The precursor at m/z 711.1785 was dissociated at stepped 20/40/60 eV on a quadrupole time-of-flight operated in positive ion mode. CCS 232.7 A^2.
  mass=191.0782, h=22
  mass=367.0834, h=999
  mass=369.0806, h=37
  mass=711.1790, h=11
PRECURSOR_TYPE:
[2M+Na]+
Elemental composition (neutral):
C15H18ClFN2O4
